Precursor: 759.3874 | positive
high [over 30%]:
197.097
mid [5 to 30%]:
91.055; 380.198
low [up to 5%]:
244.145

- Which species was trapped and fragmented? [2M+H]+
- MONOISOTOPIC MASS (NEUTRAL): 379.1896
- Which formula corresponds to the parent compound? C22H25N3O3
- Telltale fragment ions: 91.055 = benzyl/tropylium
- Tentative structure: COc1ccccc1C(NC(=O)N1CCN(C2CC2)C(=O)C1)c1ccccc1
- Which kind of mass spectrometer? Bruker timsTOF Pro 2
- Collision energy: 20/40/60 eV combined
- Collision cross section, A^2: 270.9
